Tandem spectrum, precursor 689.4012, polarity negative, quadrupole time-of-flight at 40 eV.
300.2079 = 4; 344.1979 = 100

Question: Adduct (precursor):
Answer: [2M-H]-
Question: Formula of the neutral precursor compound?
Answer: C19H27N3O3
Question: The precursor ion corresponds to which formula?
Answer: C38H53N6O6-
Question: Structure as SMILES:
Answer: Cc1cccc(NC(=O)CN2CCN(C(C(=O)O)C3CC3)CC2)c1C
Question: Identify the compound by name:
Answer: 2-cyclopropyl-2-(4-{[(2,3-dimethylphenyl)carbamoyl]methyl}piperazin-1-yl)acetic acid
